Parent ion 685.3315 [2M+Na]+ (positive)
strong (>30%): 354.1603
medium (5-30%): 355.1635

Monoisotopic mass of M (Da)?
331.1707
So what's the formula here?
C15H23F2N3O3
Instrument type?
Bruker timsTOF Pro 2
CE:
20/40/60 eV combined
CCS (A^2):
264.6
